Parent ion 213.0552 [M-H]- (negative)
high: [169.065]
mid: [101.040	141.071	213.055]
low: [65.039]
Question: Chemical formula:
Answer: C13H10O3
Question: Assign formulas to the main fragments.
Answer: 169.065 C12H9O-, 141.071 C11H9-
Question: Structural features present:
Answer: carboxylic acid; phenol; benzene ring
Question: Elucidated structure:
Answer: c1(-c2cccc(O)c2)ccc(C(=O)O)cc1
Question: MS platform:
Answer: Orbitrap ID-X, MSn scans merged into one pseudo-MS2
Question: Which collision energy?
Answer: NCE 20/30/40/60 merged
